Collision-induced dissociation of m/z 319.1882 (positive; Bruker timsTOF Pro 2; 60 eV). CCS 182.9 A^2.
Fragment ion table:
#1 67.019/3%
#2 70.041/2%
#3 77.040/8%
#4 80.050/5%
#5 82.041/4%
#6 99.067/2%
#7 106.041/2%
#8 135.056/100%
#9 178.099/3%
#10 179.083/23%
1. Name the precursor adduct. [M+H]+
2. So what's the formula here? C15H22N6O2
3. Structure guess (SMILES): CC1Cc2c(C(=O)NCc3nncn3C(C)C)n[nH]c2C(C)O1
